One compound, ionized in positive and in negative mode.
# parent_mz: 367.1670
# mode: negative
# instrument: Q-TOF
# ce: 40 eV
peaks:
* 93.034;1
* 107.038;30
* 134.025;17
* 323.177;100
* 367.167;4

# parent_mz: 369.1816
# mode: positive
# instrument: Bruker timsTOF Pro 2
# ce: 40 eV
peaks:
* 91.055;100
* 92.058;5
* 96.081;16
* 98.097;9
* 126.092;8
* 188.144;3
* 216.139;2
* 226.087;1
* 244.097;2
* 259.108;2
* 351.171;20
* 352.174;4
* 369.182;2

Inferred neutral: 368.1743 from 367.1670 as [M-H]-; 368.1743 from 369.1816 as [M+H]+
Neutral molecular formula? C21H24N2O4. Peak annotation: from the [M+H]+ precursor, 351.171 C21H23N2O3+, 126.092 C7H12NO+, 98.097 C6H12N+, 96.081 C6H10N+, 91.055 C7H7+. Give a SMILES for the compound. CC1(C(=O)Nc2ccc(O)c(C(=O)O)c2)CCN(Cc2ccccc2)CC1. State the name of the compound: 5-(1-benzyl-4-methylpiperidine-4-amido)-2-hydroxybenzoic acid.
